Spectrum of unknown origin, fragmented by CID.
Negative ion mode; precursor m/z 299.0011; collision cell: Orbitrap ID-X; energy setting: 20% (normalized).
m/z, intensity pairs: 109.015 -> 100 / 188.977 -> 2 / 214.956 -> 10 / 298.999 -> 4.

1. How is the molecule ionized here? [M-H]-
2. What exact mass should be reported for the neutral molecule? 300.0084
3. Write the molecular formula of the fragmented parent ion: C10H8ClN4O3S-
4. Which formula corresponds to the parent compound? C10H9ClN4O3S
5. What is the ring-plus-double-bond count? 8
6. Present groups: amide, sulfone, benzene ring, aryl chloride
7. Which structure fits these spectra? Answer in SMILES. O=C(CS(=O)(=O)c1ccc(Cl)cc1)Nc1ncn[nH]1
8. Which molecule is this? 2-[(4-chlorophenyl)sulfonyl]-N-(1H-1,2,4-triazol-3-yl)acetamide
